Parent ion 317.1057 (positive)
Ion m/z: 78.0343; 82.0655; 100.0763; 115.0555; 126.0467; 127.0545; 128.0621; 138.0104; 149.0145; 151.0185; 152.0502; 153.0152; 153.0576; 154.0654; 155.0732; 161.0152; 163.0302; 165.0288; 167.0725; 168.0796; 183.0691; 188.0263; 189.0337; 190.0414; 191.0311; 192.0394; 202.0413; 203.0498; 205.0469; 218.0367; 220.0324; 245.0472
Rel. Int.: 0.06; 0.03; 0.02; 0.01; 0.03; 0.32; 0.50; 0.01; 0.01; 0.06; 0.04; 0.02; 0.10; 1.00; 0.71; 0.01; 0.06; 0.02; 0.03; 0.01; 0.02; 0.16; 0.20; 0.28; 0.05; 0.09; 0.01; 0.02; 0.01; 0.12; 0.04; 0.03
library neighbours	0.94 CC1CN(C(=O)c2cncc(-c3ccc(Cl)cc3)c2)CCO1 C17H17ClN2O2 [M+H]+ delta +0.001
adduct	[M+H]+
candidate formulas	C10H17ClN8S (-0.4 ppm), C17H17ClN2O2 (+1.8 ppm), C10H19F2N2O5P (-4.9 ppm), C10H22ClN2O5P (+9.3 ppm), C10H16N6O4S (+9.6 ppm); 60 CHNOPSFCl formulas within 10 ppm
formula	C17H17ClN2O2
fragments	218.0367 C12H9ClNO+, 190.0414 C11H9ClN+, 188.0263 C11H7ClN+, 155.0732 C11H9N+, 154.0654 C11H8N+
smiles	CC1C(O)CCN1C(=O)c1cncc(-c2ccc(Cl)cc2)c1
name	rac-(2R,3R)-1-[5-(4-chlorophenyl)pyridine-3-carbonyl]-2-methylpyrrolidin-3-ol
instrument	Bruker timsTOF Pro 2
collision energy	60 eV
ccs	183.5
